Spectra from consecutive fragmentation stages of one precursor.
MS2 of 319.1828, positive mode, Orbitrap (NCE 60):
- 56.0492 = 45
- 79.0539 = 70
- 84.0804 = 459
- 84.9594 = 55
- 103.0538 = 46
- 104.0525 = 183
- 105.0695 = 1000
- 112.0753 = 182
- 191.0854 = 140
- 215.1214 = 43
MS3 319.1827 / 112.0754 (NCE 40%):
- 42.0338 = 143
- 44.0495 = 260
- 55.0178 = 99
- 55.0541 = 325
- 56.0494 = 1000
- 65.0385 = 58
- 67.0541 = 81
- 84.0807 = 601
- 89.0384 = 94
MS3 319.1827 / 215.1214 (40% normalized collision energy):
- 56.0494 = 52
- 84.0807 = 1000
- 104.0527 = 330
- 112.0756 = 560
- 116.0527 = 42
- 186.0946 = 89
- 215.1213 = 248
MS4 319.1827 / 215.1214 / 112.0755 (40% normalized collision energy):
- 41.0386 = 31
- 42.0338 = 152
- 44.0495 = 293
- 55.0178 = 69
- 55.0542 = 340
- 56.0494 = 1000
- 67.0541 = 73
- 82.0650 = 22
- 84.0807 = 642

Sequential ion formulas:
C18H27N2OS+, minus C12H17NS gives C6H10NO+
C18H27N2OS+, minus C8H8 gives C10H19N2OS+, minus C4H9NS gives C6H10NO+
How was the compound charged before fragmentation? [M+H]+
Deduce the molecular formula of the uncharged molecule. C18H26N2OS
Which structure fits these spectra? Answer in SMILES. CC(c1ccccc1)N1CCCC(C(=O)N2CCSCC2)C1
